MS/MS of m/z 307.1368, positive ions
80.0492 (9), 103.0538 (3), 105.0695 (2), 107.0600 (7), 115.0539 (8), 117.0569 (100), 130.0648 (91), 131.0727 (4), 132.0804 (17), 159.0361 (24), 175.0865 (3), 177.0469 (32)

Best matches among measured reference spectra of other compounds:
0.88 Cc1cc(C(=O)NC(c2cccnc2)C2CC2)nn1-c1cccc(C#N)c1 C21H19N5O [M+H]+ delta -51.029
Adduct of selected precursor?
[M+H]+
MONOISOTOPIC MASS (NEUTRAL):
306.1292
Which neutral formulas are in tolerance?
C15H16F2N4O (+1.0 ppm), C9H18N6O6 (+2.4 ppm), C15H24F2S2 (+2.5 ppm), C12H23ClN4OS (+4.6 ppm); 16 CHNOPSFCl formulas within 5 ppm
Elemental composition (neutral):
C15H16F2N4O
MS2 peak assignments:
159.0361 C6H5F2N2O+; 132.0804 C9H10N+; 130.0648 C9H8N+; 115.0539 C9H7+; 80.0492 C5H6N+
Write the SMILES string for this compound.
Cn1nc(C(=O)NC(c2cccnc2)C2CC2)cc1C(F)F
Instrument:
Orbitrap ID-X
Energy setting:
NCE 60
